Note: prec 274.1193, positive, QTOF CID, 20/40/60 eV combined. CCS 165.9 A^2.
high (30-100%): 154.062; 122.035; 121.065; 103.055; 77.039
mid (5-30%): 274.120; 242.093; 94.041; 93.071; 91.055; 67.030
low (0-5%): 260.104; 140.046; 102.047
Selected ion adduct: [M+H]+. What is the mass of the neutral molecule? 273.1113. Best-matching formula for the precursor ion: C14H16N3O3+. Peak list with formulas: 154.062 C6H8N3O2+; 121.065 C8H9O+; 77.039 C6H5+. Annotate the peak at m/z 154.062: C6H8N3O2+. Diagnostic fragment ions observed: 91.055 = benzyl/tropylium, 77.039 = phenyl. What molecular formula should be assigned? C14H15N3O3. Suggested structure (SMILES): COC(=O)c1ccc(NC(C)c2cccc(O)c2)nn1.
